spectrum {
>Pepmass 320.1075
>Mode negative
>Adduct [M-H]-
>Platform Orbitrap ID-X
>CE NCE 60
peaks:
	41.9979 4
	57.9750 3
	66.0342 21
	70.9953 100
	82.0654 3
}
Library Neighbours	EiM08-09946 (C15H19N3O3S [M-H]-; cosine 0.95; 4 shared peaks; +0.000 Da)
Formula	C15H19N3O3S
Fragments	41.9979 CNO-
Diagnostic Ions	41.9979 = cyanate
Groups	carboxylic acid, amide, thiazole
Smiles	Cc1nc(-n2cccc2)sc1C(=O)NC(CC(C)C)C(=O)O
Name	EiM08-09945
